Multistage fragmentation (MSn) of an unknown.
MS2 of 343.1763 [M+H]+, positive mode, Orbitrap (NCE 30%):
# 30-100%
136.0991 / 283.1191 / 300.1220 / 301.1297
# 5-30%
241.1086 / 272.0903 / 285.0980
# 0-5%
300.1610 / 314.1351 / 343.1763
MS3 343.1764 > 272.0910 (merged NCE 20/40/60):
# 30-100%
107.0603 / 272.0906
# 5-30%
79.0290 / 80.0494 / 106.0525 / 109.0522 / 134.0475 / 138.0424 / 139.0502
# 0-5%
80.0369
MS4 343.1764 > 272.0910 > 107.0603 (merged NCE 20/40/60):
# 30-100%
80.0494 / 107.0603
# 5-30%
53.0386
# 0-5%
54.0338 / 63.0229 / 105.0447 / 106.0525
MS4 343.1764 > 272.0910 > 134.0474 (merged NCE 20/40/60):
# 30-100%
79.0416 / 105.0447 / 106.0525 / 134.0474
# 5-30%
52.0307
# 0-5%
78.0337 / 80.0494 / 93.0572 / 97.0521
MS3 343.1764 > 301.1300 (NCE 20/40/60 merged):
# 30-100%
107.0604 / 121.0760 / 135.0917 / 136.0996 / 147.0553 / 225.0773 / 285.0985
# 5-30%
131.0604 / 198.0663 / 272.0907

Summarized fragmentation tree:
C18H23N4O3+ -(C5H11)-> C13H12N4O3+
C18H23N4O3+ -(C3H6)-> C15H17N4O3+
1. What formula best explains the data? C18H22N4O3
2. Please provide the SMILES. CCN(c1ccc(NC(=O)c2cnc(C(=O)OC)cn2)cc1)C(C)C
